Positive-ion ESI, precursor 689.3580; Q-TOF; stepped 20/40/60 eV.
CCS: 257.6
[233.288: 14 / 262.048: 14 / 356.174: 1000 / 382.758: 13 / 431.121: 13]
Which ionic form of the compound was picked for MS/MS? [2M+Na]+
Empirical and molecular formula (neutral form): C18H24FN3O2
